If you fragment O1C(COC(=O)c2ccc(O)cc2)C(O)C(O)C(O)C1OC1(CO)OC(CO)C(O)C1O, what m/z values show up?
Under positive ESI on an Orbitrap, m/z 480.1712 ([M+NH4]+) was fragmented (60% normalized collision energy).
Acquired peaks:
- STRONG [> 30 %]: 121.0281
- MEDIUM [5–30 %]: 69.0332 / 81.0332 / 85.0281 / 95.0488 / 139.0388
- WEAK [≤ 5 %]: 97.0281 / 127.0387
